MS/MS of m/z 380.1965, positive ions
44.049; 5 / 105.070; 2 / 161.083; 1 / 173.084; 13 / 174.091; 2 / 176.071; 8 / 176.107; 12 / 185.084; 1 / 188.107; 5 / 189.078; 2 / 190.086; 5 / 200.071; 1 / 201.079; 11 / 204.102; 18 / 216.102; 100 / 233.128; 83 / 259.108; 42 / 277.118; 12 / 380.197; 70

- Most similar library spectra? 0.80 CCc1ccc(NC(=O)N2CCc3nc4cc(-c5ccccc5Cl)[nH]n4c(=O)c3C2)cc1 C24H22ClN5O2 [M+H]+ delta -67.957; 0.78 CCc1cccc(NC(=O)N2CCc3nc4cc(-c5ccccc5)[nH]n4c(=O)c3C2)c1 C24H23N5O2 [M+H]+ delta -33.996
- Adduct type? [M+H]+
- Mass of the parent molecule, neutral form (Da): 379.1896
- Formula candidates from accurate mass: C14H29N5O5S (+0.7 ppm), C22H25N3O3 (-1.0 ppm), C13H27FN7O3P (-1.3 ppm), C16H30ClF4NO2 (-2.4 ppm), C11H27F2N5O7 (+3.6 ppm); 29 CHNOPSFCl formulas within 5 ppm
- Deduce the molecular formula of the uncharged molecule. C22H25N3O3
- Fragment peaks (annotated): 259.108 C14H15N2O3+, 233.128 C13H17N2O2+, 216.102 C13H14NO2+, 204.102 C12H14NO2+, 173.084 C11H11NO+
- Compound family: Indoles and derivatives
- Detected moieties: lactam; methoxy; urea; benzene ring; pyrrolidine
- Chemical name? 5-METHOXY-1-METHYL-2-OXO-N-(2-PHENYLETHYL)-1,2-DIHYDROSPIRO[INDOLE-3,3'-PYRROLIDINE]-1'-CARBOXAMIDE
- Give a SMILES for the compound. C(Cc1ccccc1)NC(=O)N1CCC2(C1)C(=O)N(C)c1ccc(OC)cc12
- Which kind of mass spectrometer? Orbitrap ID-X
- Energy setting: merged NCE 15/20/60
